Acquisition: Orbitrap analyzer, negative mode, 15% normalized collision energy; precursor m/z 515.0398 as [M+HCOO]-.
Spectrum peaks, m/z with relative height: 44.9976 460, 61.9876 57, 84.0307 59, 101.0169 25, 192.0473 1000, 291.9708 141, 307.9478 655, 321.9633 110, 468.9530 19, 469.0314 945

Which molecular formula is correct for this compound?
C21H19BrN4O2S
Functional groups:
amide; thioether; benzene ring; furan; aryl bromide
Output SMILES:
CC(NC(=O)CSc1nnc(-c2cc3cc(Br)ccc3o2)n1C)c1ccccc1
